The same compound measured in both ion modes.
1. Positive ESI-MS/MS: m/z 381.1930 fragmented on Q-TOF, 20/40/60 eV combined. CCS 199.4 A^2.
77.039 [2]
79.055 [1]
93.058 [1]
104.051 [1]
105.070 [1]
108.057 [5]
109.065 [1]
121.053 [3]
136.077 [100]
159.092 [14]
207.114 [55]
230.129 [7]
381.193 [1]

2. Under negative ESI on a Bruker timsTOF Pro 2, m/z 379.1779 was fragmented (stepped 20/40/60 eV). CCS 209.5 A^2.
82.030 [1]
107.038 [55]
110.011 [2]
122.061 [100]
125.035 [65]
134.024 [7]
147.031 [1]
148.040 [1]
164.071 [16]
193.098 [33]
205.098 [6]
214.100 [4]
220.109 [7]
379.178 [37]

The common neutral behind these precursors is 380.1857 from 381.1930 as [M+H]+; 380.1852 from 379.1779 as [M-H]-.
1. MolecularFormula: C21H24N4O3
2. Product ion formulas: from the [M+H]+ precursor, 230.129 C13H16N3O+; 207.114 C11H15N2O2+; 159.092 C10H11N2+; 136.077 C8H10NO+; 108.057 C5H6N3+
3. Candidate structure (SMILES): C(C)c1ccc(-c2noc(CN(C)CC(=O)Nc3cccc(OC)c3)n2)cc1
4. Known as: 2-({[3-(4-ethylphenyl)-1,2,4-oxadiazol-5-yl]methyl}(methyl)amino)-N-(3-methoxyphenyl)acetamide
